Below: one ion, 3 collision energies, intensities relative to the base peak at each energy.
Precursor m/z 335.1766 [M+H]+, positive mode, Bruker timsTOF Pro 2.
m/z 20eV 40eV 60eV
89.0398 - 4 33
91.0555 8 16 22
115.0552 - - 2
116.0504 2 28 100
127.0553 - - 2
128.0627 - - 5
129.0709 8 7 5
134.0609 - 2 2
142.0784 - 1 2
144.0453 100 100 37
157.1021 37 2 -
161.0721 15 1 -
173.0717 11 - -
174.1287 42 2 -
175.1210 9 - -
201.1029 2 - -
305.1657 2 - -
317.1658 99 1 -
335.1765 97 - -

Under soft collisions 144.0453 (C9H6NO+) leads; under hard collisions 116.0504 (C8H6N+) leads.
Assign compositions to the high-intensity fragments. 317.1658 C21H21N2O+; 174.1287 C12H16N+; 173.0717 C10H9N2O+; 161.0721 C9H9N2O+; 157.1021 C12H13+; 144.0453 C9H6NO+; 116.0504 C8H6N+; 91.0555 C7H7+
What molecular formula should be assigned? C21H22N2O2
Common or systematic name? 2-{3-[2-benzyl-2-(hydroxymethyl)pyrrolidine-1-carbonyl]phenyl}acetonitrile
Elucidated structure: N#CCc1cccc(C(=O)N2CCCC2(CO)Cc2ccccc2)c1
